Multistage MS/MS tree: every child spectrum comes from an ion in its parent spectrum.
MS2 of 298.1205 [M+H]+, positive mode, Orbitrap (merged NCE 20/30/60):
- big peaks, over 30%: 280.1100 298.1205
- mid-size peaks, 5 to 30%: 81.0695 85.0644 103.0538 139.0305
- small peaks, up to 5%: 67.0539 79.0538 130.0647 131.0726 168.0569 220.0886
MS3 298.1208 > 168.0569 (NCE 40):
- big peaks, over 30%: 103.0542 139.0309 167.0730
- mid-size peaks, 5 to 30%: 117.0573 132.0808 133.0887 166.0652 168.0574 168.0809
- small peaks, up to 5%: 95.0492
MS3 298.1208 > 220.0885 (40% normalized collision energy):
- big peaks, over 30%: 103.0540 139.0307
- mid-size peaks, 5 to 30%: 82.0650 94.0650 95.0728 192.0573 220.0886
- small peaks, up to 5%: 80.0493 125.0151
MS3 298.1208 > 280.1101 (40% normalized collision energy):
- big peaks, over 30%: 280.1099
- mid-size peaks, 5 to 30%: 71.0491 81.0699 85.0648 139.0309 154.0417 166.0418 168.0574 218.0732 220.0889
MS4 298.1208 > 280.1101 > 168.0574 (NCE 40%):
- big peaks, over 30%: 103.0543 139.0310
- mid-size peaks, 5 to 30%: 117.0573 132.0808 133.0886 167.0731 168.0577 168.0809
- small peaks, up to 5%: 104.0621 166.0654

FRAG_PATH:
C15H21ClNO3+ -(C6H10O3)-> C9H11ClN+
C15H21ClNO3+ -(C2H6O3)-> C13H15ClN+
C15H21ClNO3+ -(H2O)-> C15H19ClNO2+ -(C6H8O2)-> C9H11ClN+
FORMULA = C15H20ClNO3
SMILES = O=C(O)CC1CCN(CC(O)c2cccc(Cl)c2)CC1
